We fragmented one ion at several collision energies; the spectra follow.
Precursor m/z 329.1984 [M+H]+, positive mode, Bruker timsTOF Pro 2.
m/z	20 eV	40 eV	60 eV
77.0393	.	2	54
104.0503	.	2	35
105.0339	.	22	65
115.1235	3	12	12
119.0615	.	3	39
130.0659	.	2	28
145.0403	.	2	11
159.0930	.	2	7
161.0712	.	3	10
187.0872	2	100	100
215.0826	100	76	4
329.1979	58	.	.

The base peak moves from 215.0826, C12H11N2O2+, at the lowest energy to 187.0872, C11H11N2O+, at the highest.
Question: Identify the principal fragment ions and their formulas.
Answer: 215.0826 C12H11N2O2+; 187.0872 C11H11N2O+; 161.0712 C9H9N2O+; 145.0403 C8H5N2O+; 119.0615 C7H7N2+; 115.1235 C6H15N2+; 77.0393 C6H5+
Question: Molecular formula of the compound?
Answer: C18H24N4O2
Question: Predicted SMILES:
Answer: CC1CN(C)CCN1C(=O)CCCc1nnc(-c2ccccc2)o1
